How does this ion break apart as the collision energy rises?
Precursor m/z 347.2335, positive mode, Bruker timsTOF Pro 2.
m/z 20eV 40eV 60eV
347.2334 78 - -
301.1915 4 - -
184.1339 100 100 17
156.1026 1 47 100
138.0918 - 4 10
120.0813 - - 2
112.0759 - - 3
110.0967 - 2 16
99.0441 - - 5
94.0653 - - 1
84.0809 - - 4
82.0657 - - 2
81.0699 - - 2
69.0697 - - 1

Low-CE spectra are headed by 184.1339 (C10H18NO2+); high-CE spectra are headed by 156.1026 (C8H14NO2+).
1. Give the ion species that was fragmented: [M+H]+
2. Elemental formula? C20H30N2O3
3. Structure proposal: CCOC(=O)C1CCN(C(C)C(=O)Nc2ccc(C(C)C)cc2)CC1
